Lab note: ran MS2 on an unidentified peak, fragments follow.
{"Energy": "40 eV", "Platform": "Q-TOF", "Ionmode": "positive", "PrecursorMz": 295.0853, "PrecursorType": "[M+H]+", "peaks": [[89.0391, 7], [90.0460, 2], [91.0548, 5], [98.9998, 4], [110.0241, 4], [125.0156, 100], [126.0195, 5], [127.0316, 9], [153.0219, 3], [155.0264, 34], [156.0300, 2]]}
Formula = C14H15ClN2O3
Smiles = COc1ccc(Cl)cc1CN(C)C(=O)c1cc(C)no1
